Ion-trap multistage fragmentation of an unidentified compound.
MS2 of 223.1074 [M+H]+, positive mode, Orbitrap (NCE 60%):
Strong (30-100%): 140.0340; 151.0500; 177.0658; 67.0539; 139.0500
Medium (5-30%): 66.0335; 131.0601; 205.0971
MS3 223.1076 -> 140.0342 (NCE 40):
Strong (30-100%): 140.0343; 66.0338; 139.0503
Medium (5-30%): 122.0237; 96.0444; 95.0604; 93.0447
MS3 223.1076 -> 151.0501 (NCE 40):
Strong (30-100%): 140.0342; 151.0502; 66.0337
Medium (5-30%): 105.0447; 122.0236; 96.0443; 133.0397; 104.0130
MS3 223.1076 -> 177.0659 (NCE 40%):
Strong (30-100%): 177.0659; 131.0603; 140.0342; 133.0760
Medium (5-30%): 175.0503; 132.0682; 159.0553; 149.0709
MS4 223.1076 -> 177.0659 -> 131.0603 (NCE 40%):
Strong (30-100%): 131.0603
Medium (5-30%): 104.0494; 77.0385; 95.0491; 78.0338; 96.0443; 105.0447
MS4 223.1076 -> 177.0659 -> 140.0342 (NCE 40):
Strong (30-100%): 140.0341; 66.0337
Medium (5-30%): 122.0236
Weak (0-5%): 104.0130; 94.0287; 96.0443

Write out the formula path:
C11H15N2O3+ -(C4H8O)-> C7H7N2O2+
C11H15N2O3+ -(C2H6O)-> C9H9N2O2+ -(CH2O2)-> C8H7N2+
FORMULA	C11H14N2O3
SMILES	n1ccc(C(=O)O)cc1N1CCCC1CO
NAME	2-[2-(hydroxymethyl)pyrrolidin-1-yl]pyridine-4-carboxylic acid
